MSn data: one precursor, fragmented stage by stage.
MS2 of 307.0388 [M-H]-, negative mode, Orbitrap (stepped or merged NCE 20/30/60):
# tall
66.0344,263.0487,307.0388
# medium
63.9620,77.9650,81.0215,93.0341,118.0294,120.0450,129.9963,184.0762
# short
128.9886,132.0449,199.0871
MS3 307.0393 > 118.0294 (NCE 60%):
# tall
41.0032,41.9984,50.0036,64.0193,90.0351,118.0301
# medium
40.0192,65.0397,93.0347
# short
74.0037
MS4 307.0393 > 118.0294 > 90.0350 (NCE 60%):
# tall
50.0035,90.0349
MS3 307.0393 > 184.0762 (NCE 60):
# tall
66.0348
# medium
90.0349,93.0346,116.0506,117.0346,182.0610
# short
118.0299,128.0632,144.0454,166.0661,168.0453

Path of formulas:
C13H11N2O5S- -(C6H7NO4S)-> C7H4NO- -(CO)-> C6H4N-
State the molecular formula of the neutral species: C13H12N2O5S
Tentative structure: O=C(O)c1cc(S(=O)(=O)NC2COc3ccccc32)c[nH]1
